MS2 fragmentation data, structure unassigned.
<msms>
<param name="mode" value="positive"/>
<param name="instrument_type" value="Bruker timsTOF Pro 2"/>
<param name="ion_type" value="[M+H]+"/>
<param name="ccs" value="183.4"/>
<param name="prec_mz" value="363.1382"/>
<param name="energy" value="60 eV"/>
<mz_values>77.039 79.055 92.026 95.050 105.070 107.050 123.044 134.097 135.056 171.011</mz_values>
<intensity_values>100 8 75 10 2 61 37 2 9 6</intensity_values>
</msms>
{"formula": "C18H22N2O4S", "name": "N-(2,6-dimethylphenyl)-2-(N-methyl-4-methoxybenzenesulfonamido)acetamide", "smiles": "COc1ccc(S(=O)(=O)N(C)CC(=O)Nc2c(C)cccc2C)cc1"}
